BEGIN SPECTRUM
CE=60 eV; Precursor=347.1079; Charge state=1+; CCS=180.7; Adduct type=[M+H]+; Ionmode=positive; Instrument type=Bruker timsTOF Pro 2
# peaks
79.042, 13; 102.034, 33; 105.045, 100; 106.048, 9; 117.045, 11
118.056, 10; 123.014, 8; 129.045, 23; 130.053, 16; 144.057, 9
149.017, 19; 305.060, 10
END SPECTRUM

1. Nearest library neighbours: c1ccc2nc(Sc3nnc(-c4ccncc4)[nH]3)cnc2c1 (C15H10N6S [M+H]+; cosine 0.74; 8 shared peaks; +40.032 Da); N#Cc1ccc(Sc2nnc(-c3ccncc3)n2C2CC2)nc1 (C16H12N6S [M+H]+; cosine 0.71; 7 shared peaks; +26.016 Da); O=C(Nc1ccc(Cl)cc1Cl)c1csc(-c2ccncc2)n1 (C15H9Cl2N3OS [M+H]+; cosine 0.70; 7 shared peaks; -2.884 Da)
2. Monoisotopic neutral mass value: 346.1001
3. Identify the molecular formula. C18H14N6S
4. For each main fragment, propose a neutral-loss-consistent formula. 305.060 C15H9N6S+; 130.053 C8H6N2+; 129.045 C8H5N2+; 79.042 C5H5N+
5. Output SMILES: c1ccc2nc(Sc3nnc(-c4ccncc4)n3C3CC3)cnc2c1
